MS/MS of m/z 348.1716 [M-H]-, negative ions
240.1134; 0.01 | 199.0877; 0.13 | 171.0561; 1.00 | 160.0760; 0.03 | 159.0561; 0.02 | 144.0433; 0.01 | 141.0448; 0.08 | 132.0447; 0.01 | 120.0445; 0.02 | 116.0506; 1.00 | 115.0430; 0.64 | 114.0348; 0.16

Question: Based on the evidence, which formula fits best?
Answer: C21H23N3O2
Question: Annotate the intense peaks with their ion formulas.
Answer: 199.0877 C12H11N2O-; 171.0561 C10H7N2O-; 160.0760 C10H10NO-; 141.0448 C9H5N2-; 116.0506 C8H6N-; 115.0430 C8H5N-; 114.0348 C8H4N-
Question: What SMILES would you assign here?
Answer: COc1cccc(N2CCC(CNC(=O)c3ccc4cc[nH]c4c3)C2)c1
Question: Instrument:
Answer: Bruker timsTOF Pro 2
Question: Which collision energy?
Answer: 60 eV
Question: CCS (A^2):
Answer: 191.8
